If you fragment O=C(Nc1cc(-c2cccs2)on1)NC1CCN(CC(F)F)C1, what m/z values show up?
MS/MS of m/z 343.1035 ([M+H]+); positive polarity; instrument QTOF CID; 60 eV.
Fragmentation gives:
92.031 50 C3H4F2N+
97.011 37
110.006 41
110.990 41
121.040 49 C6H5N2O+
122.006 87 C6H4NS+
134.078 100 C6H10F2N+
138.001 37
CCS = 180.3
